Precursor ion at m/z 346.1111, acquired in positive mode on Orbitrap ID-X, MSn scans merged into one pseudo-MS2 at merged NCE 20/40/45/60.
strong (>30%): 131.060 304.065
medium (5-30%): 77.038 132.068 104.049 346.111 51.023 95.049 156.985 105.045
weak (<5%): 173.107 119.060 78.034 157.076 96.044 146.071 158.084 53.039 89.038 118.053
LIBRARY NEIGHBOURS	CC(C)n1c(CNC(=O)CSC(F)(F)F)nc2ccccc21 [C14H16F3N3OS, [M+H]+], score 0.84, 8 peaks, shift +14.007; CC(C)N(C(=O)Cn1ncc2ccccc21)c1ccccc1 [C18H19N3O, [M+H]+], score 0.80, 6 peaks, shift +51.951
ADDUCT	[M+H]+
FORMULA	C18H17ClFN3O
NAME	2-CHLORO-6-FLUORO-N-{[1-(PROPAN-2-YL)-1H-1,3-BENZODIAZOL-5-YL]METHYL}BENZAMIDE
SMILES	CC(C)n1cnc2cc(CNC(=O)c3c(F)cccc3Cl)ccc21
